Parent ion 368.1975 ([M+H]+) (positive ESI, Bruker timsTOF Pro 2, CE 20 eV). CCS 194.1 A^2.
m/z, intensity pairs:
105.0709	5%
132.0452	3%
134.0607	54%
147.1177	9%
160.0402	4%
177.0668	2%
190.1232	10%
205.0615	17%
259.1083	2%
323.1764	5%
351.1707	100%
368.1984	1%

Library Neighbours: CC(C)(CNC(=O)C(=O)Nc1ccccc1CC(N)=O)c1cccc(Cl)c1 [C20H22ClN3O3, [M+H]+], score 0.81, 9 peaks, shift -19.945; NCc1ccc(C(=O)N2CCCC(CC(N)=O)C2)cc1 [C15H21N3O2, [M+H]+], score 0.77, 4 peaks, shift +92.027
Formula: C21H25N3O3
Smiles: Cc1cccc(C(C)(C)CNC(=O)C(=O)Nc2ccccc2CC(N)=O)c1
